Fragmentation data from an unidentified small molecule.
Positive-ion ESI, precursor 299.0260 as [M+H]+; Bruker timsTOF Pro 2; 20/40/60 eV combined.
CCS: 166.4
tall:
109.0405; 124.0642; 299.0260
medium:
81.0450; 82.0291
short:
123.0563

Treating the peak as [M+H]+ leaves a neutral of 299.0260 - 1.0073 = 298.0187 Da.
formula_candidates=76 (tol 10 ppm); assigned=C12H11ClN2O3S; error=+2.8 ppm; rdbe=8
Formulas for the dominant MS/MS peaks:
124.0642 C6H8N2O+, loss of C6H4ClO2S
109.0405 C5H5N2O+, loss of C7H7ClO2S
81.0450 C4H5N2+, loss of C8H7ClO3S
Substructure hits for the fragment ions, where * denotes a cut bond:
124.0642 *Nc1ccc(OC)nc1
109.0405 *Nc1ccc(O*)nc1
The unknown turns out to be 4-chloro-N-(6-methoxypyridin-3-yl)benzene-1-sulfonamide; its formula is C12H11ClN2O3S and its SMILES is c1cc(NS(=O)(=O)c2ccc(Cl)cc2)cnc1OC.
